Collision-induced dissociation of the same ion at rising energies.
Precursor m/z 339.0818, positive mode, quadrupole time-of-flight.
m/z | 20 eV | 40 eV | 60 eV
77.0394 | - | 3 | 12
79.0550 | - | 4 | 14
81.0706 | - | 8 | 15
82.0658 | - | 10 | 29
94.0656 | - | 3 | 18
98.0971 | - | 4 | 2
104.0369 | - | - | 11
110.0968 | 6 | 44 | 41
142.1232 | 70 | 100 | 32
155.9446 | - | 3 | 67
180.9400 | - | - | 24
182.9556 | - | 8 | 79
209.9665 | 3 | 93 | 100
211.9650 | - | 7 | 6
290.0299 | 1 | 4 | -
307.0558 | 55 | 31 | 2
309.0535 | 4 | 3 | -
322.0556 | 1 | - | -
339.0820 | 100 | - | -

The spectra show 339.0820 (C14H20BrN4O+) as the strongest signal at low energy, with 209.9665 (C7H5BrN3+) taking its place at high energy.
- Which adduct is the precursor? [M+H]+
- List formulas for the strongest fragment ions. 307.0558 C13H16BrN4+; 209.9665 C7H5BrN3+; 182.9556 C6H4BrN2+; 180.9400 C6H2BrN2+; 155.9446 C5H3BrN+; 142.1232 C8H16NO+; 110.0968 C7H12N+; 104.0369 C6H4N2+
- Formula: C14H19BrN4O
- Candidate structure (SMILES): COCC1(CNc2ncc(Br)cc2C#N)CCNCC1
- Annotated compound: 5-bromo-2-({[4-(methoxymethyl)piperidin-4-yl]methyl}amino)pyridine-3-carbonitrile
